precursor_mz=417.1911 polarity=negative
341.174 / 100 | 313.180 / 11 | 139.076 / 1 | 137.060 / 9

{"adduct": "[M+HCOO]-", "formula": "C22H28O5", "fragments": "341.174 C21H25O4-, 313.180 C20H25O3-, 137.060 C8H9O2-", "rdbe": "9", "smiles": "CC1CC2C3CCC4=CC(=O)C=CC4(C)C3C(=O)CC2(C)C1(O)C(=O)CO", "name": "meprednisone", "instrument": "Orbitrap ID-X", "collision_energy": "20% (normalized)"}
